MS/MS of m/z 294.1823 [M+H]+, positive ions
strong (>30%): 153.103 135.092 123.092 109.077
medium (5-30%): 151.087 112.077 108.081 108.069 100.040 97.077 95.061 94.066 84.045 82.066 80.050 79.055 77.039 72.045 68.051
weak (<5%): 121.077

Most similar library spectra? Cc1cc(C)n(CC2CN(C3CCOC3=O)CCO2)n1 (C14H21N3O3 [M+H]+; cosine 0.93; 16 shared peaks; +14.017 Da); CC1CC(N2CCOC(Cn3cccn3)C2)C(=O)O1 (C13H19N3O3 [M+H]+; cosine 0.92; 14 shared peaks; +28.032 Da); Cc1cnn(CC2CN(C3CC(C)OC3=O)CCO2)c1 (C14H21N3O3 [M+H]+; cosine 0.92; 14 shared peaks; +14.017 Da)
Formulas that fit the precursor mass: C8H23N9OS (+1.4 ppm), C15H23N3O3 (+3.7 ppm), C9H24N7O2P (+7.2 ppm); 14 CHNOPSFCl formulas within 10 ppm
Formula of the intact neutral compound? C15H23N3O3
Annotate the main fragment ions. 153.103 C8H13N2O+; 135.092 C8H11N2+; 123.092 C7H11N2+; 109.077 C6H9N2+; 100.040 C4H6NO2+
Which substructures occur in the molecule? lactone, tertiary amine, morpholine, pyrazole
In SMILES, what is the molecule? Cc1cc(C)n(CC2CN(C3CC(C)OC3=O)CCO2)n1
Which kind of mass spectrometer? Bruker timsTOF Pro 2
Which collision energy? 60 eV
Collision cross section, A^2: 162.9
